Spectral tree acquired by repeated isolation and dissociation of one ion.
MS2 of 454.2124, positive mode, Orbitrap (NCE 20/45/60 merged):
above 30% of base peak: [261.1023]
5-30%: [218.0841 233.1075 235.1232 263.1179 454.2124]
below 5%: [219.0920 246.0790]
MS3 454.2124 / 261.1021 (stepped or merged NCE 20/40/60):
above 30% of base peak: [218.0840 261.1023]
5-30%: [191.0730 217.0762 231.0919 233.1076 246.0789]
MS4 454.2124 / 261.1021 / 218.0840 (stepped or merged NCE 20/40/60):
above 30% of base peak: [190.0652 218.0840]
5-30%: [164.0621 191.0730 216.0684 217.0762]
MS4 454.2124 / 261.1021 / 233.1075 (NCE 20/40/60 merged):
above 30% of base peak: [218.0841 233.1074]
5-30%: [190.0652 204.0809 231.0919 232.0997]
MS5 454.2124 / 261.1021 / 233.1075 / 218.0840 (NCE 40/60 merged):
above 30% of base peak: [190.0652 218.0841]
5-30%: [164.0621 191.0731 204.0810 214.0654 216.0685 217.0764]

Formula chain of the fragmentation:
C28H28N3O3+, minus C11H15NO2 gives C17H13N2O+, minus C2H3O gives C15H10N2+
C28H28N3O3+, minus C11H15NO2 gives C17H13N2O+, minus CO gives C16H13N2+, minus CH3 gives C15H10N2+
ADDUCT: [M+H]+
FORMULA: C28H27N3O3
NAME: SIS3 free base
SMILES: COc1cc2c(cc1OC)CN(C(=O)C=Cc1c(-c3ccccc3)n(C)c3ncccc13)CC2
